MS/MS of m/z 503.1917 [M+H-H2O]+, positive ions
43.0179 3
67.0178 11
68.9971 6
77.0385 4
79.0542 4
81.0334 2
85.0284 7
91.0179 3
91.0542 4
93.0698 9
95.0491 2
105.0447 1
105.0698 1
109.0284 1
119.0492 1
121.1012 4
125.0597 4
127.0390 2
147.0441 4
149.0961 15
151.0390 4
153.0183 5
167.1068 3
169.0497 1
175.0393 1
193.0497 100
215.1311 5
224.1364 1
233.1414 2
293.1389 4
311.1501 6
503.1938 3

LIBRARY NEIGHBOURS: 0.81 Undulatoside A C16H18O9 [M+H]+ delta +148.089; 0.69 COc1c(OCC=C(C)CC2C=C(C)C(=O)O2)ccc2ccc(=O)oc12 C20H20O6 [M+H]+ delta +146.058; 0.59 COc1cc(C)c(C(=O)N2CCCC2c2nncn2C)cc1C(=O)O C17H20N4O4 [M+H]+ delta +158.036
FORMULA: C26H32O11
FRAGMENTS: 193.0497 C10H9O4+, 149.0961 C10H13O+, 93.0698 C7H9+, 85.0284 C4H5O2+, 67.0178 C4H3O+
DIAGNOSTIC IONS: 153.0183 = flavonoid A-ring RDA ion (1,3A+), 77.0385 = phenyl
NP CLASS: Polyketides; Chromanes
GROUPS: ester, phenol, alcohol, glycoside, benzene ring
SMILES: Cc1cc(=O)c2c(O)cc(OC3OC(COC(=O)C4=CCC(C(C)(C)O)CC4)C(O)C(O)C3O)cc2o1
NAME: cypellocarpin C
INSTRUMENT: Orbitrap ID-X, MSn scans merged into one pseudo-MS2
COLLISION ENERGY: stepped or merged NCE 15/20/40/60
